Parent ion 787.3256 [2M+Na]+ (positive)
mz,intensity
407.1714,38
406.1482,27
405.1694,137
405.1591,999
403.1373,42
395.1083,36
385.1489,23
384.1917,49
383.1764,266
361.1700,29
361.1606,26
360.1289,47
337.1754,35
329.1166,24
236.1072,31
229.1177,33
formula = C22H23FN2O3
precursor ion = C44H46F2N4NaO6+
smiles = COc1ccc2[nH]cc(C3CCN(C(C(=O)O)c4ccccc4F)CC3)c2c1
instrument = Bruker timsTOF Pro 2
collision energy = 20/40/60 eV combined
ccs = 272.8
